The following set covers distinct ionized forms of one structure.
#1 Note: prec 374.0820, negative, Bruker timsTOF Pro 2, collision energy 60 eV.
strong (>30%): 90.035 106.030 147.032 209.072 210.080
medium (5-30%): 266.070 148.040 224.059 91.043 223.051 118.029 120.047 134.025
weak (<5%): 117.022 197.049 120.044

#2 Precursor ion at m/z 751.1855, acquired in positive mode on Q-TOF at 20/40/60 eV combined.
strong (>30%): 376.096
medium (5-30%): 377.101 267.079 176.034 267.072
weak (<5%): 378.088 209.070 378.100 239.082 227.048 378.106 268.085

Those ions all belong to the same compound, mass 375.0893 from 374.0820 as [M-H]-; 375.0891 from 751.1855 as [2M+H]+.
FORMULA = C17H17N3O5S
FRAGMENTS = from the [2M+H]+ precursor, 376.096 C17H18N3O5S+, 176.034 C9H6NO3+
SMILES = CN(C)S(=O)(=O)c1cccc(NC(=O)c2ccc3c(c2)OCC(=O)N3)c1
NAME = N-[3-(dimethylsulfamoyl)phenyl]-3-oxo-3,4-dihydro-2H-1,4-benzoxazine-7-carboxamide
